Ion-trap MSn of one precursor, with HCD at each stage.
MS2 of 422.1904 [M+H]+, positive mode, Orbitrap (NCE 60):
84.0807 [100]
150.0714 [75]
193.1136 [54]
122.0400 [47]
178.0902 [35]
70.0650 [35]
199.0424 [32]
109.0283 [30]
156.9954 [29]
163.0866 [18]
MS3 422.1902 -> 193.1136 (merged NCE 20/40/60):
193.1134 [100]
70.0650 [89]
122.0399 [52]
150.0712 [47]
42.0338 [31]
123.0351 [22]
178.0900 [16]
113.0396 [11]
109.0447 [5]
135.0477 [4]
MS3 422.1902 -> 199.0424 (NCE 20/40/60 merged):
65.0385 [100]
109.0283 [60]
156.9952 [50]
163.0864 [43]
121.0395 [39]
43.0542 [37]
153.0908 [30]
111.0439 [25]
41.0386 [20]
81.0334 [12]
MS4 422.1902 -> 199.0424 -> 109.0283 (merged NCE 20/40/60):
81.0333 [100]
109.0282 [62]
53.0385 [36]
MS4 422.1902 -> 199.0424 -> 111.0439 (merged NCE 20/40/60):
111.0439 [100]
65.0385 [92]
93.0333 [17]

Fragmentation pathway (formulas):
C21H29FN3O3S+ -(C10H15NO3S)-> C11H14FN2+
C21H29FN3O3S+ -(C12H18FN3)-> C9H11O3S+
1. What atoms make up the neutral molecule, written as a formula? C21H28FN3O3S
2. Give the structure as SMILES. CCCOc1ccc(S(=O)(=O)NCCN2CCN(c3ccc(F)cc3)CC2)cc1
